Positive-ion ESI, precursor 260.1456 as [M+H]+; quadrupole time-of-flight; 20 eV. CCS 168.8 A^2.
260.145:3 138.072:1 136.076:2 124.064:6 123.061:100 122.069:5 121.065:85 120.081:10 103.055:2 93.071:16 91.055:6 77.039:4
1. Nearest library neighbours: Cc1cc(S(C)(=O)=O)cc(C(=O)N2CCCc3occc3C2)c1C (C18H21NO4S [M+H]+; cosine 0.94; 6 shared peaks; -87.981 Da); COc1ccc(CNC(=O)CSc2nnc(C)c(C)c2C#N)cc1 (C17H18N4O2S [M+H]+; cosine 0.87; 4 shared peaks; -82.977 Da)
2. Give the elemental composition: C16H18FNO
3. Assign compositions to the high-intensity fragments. 123.061 C8H8F+; 121.065 C8H9O+; 120.081 C8H10N+
4. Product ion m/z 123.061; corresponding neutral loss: C8H11NO
5. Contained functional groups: alcohol; secondary amine; benzene ring; aryl fluoride
6. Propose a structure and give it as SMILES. Cc1cc(CNCc2ccc(CO)cc2)ccc1F
